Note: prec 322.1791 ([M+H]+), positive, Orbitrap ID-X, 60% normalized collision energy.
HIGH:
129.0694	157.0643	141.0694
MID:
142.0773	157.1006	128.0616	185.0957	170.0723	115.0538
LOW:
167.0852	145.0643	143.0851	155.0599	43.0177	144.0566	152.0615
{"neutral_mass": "321.1729", "precursor_ion": "C21H24NO2+", "fragments": "157.0643 C11H9O+; 141.0694 C11H9+; 129.0694 C10H9+", "formula": "C21H23NO2", "rdbe": "11", "groups": "alcohol; secondary amine; benzene ring", "smiles": "CCOc1ccc2ccccc2c1CNCC(O)c1ccccc1"}
